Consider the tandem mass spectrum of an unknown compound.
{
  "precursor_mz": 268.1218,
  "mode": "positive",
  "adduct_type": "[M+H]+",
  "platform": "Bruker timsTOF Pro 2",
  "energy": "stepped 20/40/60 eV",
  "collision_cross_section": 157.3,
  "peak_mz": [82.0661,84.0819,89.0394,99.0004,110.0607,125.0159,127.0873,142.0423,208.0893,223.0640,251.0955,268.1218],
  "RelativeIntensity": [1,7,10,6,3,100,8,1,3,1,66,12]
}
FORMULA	C13H18ClN3O
SMILES	C(NC1CCN(C(N)=O)CC1)c1ccccc1Cl
